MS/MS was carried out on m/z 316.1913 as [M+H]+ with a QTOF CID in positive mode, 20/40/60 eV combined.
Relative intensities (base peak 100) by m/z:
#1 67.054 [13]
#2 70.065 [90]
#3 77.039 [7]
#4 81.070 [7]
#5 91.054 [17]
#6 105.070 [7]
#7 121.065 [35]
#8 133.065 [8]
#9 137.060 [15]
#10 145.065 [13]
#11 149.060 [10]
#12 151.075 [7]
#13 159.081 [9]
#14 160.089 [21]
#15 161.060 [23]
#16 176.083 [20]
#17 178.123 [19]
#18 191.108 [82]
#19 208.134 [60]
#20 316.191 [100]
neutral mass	315.1834
precursor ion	C19H26NO3+
fragments	208.134 C12H18NO2+; 191.108 C12H15O2+; 161.060 C10H9O2+; 121.065 C8H9O+; 70.065 C4H8N+
diagnostic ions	91.054 = benzyl/tropylium, 70.065 = pyrrolinium (proline/pyrrolidine immonium)
formula	C19H25NO3
rdbe	8
groups	amide, methoxy, benzene ring, pyrrolidine
smiles	COc1ccc(OC)c(C2CCCN2C(=O)CC2C=CCC2)c1
name	2-(cyclopent-2-en-1-yl)-1-[2-(2,5-dimethoxyphenyl)pyrrolidin-1-yl]ethan-1-one
